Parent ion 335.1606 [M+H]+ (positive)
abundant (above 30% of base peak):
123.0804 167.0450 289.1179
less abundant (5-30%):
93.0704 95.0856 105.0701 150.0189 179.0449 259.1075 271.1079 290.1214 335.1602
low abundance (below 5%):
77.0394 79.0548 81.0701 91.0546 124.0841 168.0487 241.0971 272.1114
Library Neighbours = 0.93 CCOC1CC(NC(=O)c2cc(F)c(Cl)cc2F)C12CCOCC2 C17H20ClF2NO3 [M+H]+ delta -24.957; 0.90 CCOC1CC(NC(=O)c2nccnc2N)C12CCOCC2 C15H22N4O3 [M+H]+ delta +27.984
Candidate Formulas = C17H22N2O5 (+1.4 ppm), C10H19FN8O4 (+6.0 ppm), C16H25F2O3P (+7.1 ppm), C15H21F3N2O3 (+8.7 ppm); 48 CHNOPSFCl formulas within 10 ppm
Formula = C17H22N2O5
Neutral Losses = C2H6O (ethanol) to 289.1179
Smiles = C(=O)(NC1CC(OCC)C12CCOCC2)c1ccc(C(=O)O)cn1
Instrument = Bruker timsTOF Pro 2
Collision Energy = 20 eV
Ccs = 181.4
